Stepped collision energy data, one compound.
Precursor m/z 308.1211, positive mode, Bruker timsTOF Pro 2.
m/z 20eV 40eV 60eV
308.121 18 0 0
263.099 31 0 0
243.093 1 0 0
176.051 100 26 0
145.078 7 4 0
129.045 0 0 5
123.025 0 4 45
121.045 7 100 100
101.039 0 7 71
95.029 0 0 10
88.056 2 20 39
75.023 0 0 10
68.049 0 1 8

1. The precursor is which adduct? [M+H]+
2. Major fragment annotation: 263.099 C14H13F2N2O+; 176.051 C10H7FNO+; 95.029 C6H4F+; 88.056 C4H7FN+
3. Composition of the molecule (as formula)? C15H15F2N3O2
4. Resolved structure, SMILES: NC(=O)C1CC(F)CN1Cc1ncc(-c2ccccc2F)o1
